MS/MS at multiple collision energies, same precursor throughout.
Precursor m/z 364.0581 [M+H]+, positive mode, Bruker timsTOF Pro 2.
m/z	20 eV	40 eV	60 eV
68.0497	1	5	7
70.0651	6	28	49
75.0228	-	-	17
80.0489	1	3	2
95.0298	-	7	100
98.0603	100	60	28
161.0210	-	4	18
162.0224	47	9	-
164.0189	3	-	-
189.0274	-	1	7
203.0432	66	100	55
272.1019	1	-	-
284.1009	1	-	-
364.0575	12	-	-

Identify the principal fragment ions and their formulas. 203.0432 C8H6F3N2O+; 161.0210 C7H4F3O+; 75.0228 C6H3+; 70.0651 C4H8N+
Elemental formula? C13H12F3N3O4S
Give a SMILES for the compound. CN1CCC(c2nc(-c3ccc(OC(F)(F)F)cc3)no2)S1(=O)=O
